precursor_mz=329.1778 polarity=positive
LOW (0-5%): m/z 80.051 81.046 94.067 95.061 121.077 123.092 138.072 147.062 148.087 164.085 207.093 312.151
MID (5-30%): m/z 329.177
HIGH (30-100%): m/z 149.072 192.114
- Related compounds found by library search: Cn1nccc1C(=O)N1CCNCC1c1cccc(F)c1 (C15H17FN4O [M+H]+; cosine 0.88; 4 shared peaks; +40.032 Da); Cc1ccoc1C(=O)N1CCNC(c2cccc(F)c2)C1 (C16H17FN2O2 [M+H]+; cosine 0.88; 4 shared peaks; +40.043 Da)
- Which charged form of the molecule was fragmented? [M+H]+
- What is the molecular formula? C18H21FN4O
- Main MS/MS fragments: 312.151 C18H19FN3O+; 207.093 C11H12FN2O+; 192.114 C10H14N3O+; 149.072 C8H9N2O+
- What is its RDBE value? 10
- Moieties: amide; secondary amine; benzene ring; piperazine; pyrazole; aryl fluoride
- Deduced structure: Cn1nc(C(=O)N2CCNCC2c2cccc(F)c2)cc1C1CC1
- Compound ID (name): 1-(5-cyclopropyl-1-methyl-1H-pyrazole-3-carbonyl)-2-(3-fluorophenyl)piperazine
- MS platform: Bruker timsTOF Pro 2
- Which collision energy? 40 eV
- CCS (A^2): 188.6
